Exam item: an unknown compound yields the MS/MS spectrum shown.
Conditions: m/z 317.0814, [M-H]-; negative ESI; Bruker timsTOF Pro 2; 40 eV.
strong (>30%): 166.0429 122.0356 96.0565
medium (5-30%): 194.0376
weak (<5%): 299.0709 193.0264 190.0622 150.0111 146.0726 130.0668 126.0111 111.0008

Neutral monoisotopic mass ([M-H]-): 317.0814 + 1.0073 = 318.0887 Da
76 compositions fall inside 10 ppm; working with C15H15ClN4O2 (+1.0 ppm; RDBE 10).
Product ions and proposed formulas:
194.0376 C10H9ClNO-, loss of C5H5N3O
166.0429 C9H9ClN-, loss of C6H5N3O2
126.0111 C6H5ClN-, loss of C9H9N3O2
122.0356 C5H4N3O-, loss of C10H10ClNO
96.0565 C4H6N3-, loss of C11H8ClNO2
The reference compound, Cc1cc(NC(=O)C2CCN(c3ccc(Cl)cc3)C2=O)[nH]n1, has the formula C15H15ClN4O2.
